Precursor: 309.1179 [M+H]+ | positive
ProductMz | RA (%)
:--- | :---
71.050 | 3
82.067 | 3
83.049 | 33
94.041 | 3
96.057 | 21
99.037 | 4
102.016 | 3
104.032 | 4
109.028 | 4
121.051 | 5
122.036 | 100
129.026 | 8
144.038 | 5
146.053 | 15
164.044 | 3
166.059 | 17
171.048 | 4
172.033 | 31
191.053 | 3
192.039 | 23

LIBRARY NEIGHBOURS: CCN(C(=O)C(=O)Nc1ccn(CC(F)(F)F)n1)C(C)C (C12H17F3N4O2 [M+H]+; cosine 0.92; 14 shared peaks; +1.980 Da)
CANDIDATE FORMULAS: C11H15F3N4O3 (+3.2 ppm), C11H18F2N4O2S (-4.0 ppm), C14H22F2OS2 (+8.5 ppm); 42 CHNOPSFCl formulas within 10 ppm
FORMULA: C11H15F3N4O3
FRAGMENTS: 192.039 C6H5F3N3O+, 191.053 C6H6F3N4+, 166.059 C5H7F3N3+, 164.044 C7H6N3O2+, 129.026 C5H3F2N2+, 121.051 C5H5N4+, 109.028 C6H5O2+, 83.049 C5H7O+
RDBE: 5
GROUPS: alcohol, urea, pyrazole, trifluoromethyl
SMILES: O=C(Nc1ccn(CC(F)(F)F)n1)NC1(CO)CCOC1
INSTRUMENT: Bruker timsTOF Pro 2
COLLISION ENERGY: 60 eV
CCS: 161.2
